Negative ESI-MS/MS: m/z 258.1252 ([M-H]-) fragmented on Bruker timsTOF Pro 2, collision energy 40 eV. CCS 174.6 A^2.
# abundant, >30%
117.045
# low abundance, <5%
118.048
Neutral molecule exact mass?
259.1321
Which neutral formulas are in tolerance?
C6H19ClFN7O (+0.4 ppm), C7H17N9S (-1.1 ppm), C14H17N3O2 (+1.5 ppm), C9H18ClN7 (+4.8 ppm); 12 CHNOPSFCl formulas within 10 ppm
What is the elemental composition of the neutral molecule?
C14H17N3O2
Structure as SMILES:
O=C(NCC(O)C1CCC1)c1cc2cccnc2[nH]1
